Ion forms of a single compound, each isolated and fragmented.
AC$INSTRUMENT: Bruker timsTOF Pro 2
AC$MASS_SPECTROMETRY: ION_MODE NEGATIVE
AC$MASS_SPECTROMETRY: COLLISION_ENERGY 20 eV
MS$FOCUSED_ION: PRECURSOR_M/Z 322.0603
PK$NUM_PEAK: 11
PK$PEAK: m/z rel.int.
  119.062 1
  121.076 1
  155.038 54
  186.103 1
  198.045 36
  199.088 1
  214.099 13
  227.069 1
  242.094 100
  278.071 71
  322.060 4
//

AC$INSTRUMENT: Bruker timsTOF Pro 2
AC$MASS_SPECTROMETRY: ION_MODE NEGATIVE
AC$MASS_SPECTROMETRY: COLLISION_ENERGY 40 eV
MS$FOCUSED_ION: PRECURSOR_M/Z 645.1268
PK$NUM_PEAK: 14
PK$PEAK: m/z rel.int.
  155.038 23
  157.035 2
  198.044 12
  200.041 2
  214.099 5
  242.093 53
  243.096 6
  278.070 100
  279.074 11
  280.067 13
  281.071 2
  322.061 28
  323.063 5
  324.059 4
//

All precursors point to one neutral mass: 323.0676 from 322.0603 as [M-H]-, 323.0670 from 645.1268 as [2M-H]-.
1. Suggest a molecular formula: C14H14ClN3O4
2. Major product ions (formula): from the [M-H]- precursor, 278.071 C13H13ClN3O2-, 242.094 C13H12N3O2-, 214.099 C12H12N3O-, 198.045 C8H9ClN3O-, 155.038 C7H8ClN2-
3. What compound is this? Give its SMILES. CC(C)c1ncc(Cl)c(C(=O)NCc2ccc(C(=O)O)o2)n1
